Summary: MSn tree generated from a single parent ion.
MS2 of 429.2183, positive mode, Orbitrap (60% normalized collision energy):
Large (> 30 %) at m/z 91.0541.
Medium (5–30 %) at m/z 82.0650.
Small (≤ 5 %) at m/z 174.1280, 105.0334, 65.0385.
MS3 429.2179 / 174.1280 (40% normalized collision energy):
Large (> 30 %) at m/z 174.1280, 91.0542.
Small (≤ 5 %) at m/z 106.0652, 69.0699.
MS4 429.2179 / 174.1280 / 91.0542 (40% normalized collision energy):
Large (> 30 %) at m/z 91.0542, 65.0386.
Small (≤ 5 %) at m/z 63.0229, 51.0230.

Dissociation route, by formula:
C27H29N2O3+, minus C15H13NO3 gives C12H16N+, minus C5H9N gives C7H7+
Question: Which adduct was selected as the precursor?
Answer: [M+H]+
Question: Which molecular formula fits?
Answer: C27H28N2O3
Question: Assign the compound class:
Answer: Benzophenones
Question: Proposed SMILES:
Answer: O=C(COc1ccc(C(=O)c2ccccc2)cc1)NC1CCN(Cc2ccccc2)CC1
Question: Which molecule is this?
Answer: AdipoRon
